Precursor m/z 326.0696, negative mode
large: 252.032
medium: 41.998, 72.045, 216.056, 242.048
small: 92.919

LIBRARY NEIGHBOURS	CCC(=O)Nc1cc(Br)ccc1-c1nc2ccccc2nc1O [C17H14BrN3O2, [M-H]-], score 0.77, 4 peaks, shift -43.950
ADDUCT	[M-H]-
NEUTRAL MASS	327.0775
FORMULA	C17H14ClN3O2
PRECURSOR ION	C17H13ClN3O2-
FRAGMENTS	252.032 C14H7ClN3-, 242.048 C13H9ClN3-, 41.998 CNO-
DIAGNOSTIC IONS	41.998 = cyanate
SMILES	CCC(=O)Nc1ccccc1-c1nc2cc(Cl)ccc2[nH]c1=O
INSTRUMENT	Orbitrap ID-X
COLLISION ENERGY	NCE 60%
